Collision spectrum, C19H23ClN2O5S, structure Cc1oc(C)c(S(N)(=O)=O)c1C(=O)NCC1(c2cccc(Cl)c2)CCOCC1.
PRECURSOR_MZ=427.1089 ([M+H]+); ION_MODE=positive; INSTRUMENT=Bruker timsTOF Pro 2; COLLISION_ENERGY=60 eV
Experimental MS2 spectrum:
202.0173 100 [C7H8NO4S+]; 110.0603 88 [C6H8NO+]; 139.0393 85; 125.0157 65 [C7H6Cl+]; 138.0315 52; 137.0235 33; 128.0621 23 [C10H8+]; 165.9957 20 [C7H4NO2S+]; 129.0695 17 [C10H9+]; 68.0498 15; 127.0544 13 [C10H7+]
Ion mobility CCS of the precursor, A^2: 194.9
